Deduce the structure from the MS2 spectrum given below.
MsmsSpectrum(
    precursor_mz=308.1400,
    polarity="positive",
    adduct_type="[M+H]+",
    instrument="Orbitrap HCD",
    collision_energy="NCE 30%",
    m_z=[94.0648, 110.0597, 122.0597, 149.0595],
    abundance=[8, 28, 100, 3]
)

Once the [M+H]+ adduct is accounted for, M = 308.1400 - 1.0073 = 307.1327 Da.
A 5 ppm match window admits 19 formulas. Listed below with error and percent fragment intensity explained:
C15H18FN3O3 -1.6 ppm, 100%
C18H17N3O2 +2.1 ppm, 100%
C16H22NO3P -3.3 ppm, 100%
Tied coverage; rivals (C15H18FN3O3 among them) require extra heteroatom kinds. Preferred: C18H17N3O2, +2.1 ppm, RDBE 12.
Here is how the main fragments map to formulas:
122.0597 C7H8NO+, loss of C11H10N2O
110.0597 C6H8NO+, loss of C12H10N2O
94.0648 C6H8N+, loss of C12H10N2O2
Which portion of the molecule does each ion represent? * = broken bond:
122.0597 *Cc1cccnc1OC
110.0597 *c1cccnc1OC
94.0648 *Cc1cccnc1*
Our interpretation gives N-[(2-METHOXYPYRIDIN-3-YL)METHYL]-N-METHYLISOQUINOLINE-1-CARBOXAMIDE (C18H17N3O2): COc1ncccc1CN(C)C(=O)c1nccc2ccccc12
